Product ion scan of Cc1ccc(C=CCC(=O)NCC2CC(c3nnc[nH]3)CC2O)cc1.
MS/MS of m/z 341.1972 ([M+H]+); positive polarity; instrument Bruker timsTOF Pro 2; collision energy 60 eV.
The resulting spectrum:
STRONG, > 30 %: m/z 148.088 [C8H10N3+], 133.064, 131.086 [C10H11+], 120.056 [C6H6N3+], 116.063 [C9H8+], 115.055 [C9H7+], 91.055 [C7H7+]
MEDIUM, 5–30 %: m/z 144.058 [C8H6N3+], 136.087 [C7H10N3+], 129.071 [C10H9+], 121.077 [C7H9N2+], 105.071 [C8H9+], 94.066 [C6H8N+], 79.055 [C6H7+], 77.039 [C6H5+]
